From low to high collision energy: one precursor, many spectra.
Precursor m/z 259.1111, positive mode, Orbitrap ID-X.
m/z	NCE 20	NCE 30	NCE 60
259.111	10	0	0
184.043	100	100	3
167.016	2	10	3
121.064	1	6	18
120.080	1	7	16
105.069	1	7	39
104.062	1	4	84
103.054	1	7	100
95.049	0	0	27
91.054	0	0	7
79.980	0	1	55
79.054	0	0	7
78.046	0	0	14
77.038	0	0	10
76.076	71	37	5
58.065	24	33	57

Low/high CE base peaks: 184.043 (C8H10NO2S+) / 103.054 (C8H7+).
1. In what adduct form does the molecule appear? [M+H]+
2. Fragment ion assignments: 184.043 C8H10NO2S+, 167.016 C8H7O2S+, 120.080 C8H10N+, 105.069 C8H9+, 104.062 C8H8+, 103.054 C8H7+, 79.980 H2NO2S+, 78.046 C6H6+
3. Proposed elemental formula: C11H18N2O3S
4. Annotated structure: CC(O)CNC(C)c1cccc(S(N)(=O)=O)c1
